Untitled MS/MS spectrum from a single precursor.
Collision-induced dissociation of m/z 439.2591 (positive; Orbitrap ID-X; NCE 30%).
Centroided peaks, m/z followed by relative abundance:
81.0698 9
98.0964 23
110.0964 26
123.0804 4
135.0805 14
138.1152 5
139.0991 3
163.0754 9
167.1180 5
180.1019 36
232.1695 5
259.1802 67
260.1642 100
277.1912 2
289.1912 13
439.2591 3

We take [M+H]+, so the intact neutral weighs 439.2591 - 1.0073 = 438.2518 Da.
The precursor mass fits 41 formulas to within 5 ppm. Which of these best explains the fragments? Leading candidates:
C26H34N2O4 -0.1 ppm, 100%
C19H34N8O2S -1.6 ppm, 100%
C21H35ClN6O2 +1.9 ppm, 100%
Rather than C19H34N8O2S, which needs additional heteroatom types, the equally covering C26H34N2O4 is selected (-0.1 ppm, RDBE 11).
Assign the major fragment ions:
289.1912 C17H25N2O2+, loss of C9H10O2
260.1642 C16H22NO2+, loss of C10H13NO2
259.1802 C16H23N2O+, loss of C10H12O3
180.1019 C10H14NO2+, loss of C16H21NO2
163.0754 C10H11O2+, loss of C16H24N2O2
135.0805 C9H11O+, loss of C17H24N2O3
110.0964 C7H12N+, loss of C19H23NO4
98.0964 C6H12N+, loss of C20H23NO4
81.0698 C6H9+, loss of C20H26N2O4
Bond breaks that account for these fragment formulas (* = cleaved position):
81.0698 *C1CCCCC1*
ID: Cc1ccc(C)c(OCC(=O)NC2CCCCC2NC(=O)COc2cc(C)ccc2C)c1  FORMULA: C26H34N2O4
